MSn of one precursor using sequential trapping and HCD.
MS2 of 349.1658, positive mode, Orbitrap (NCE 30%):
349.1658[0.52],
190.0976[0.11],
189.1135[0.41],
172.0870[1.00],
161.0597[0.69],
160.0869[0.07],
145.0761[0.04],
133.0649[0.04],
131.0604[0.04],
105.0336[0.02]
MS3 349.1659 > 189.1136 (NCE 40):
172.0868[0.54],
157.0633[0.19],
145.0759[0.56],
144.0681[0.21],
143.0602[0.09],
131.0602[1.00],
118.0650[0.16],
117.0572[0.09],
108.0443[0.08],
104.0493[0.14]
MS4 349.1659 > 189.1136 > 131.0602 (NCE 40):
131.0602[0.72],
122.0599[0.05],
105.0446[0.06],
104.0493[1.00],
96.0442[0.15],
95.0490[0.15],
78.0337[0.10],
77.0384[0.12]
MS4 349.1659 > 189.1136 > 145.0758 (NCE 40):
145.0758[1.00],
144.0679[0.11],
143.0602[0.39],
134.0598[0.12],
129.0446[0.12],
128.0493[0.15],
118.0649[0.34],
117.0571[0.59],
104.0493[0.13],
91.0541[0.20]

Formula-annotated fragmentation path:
C20H21N4O2+ -(C10H8O2)-> C10H13N4+ -(C2H6N2)-> C8H7N2+
C20H21N4O2+ -(C10H8O2)-> C10H13N4+ -(CH4N2)-> C9H9N2+
Adduct	[M+H]+
Formula	C20H20N4O2
Smiles	Cn1cc(-c2ncccc2CNC(=O)CCC(=O)c2ccccc2)cn1
